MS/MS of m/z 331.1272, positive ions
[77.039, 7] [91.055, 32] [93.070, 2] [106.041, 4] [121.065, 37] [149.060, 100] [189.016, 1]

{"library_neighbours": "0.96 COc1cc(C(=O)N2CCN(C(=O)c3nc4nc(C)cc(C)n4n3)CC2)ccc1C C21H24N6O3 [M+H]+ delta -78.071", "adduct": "[M+H]+", "formula": "C15H17F3N2O3", "diagnostic_ions": "77.039 = phenyl", "groups": "amide, methoxy, benzene ring, pyrrolidine, trifluoromethyl", "smiles": "COc1cc(C(=O)N2CC(C(N)=O)C(C(F)(F)F)C2)ccc1C", "instrument": "Bruker timsTOF Pro 2", "collision_energy": "40 eV", "ccs": "171.0"}
